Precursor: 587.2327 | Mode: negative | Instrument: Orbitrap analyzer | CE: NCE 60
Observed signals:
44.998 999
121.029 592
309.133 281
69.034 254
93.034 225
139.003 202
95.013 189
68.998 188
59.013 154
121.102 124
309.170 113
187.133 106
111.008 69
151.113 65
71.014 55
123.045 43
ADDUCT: [M+HCOO]-
FORMULA: C26H38O12
NAME: Jasminin
SMILES: CC=C1C(OC2OC(CO)C(O)C(O)C2O)OC=C2C(=O)OC3CC(C(C)CO)C(COC(=O)CC21)C3C
